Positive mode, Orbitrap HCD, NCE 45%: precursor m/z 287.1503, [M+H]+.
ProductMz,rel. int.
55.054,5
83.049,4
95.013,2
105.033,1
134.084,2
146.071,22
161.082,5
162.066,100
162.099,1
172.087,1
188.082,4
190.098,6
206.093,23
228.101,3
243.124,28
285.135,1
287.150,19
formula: C15H18N4O2
smiles: c1c(-c2noc(C3(C)CC3)n2)ccnc1N1CCOCC1
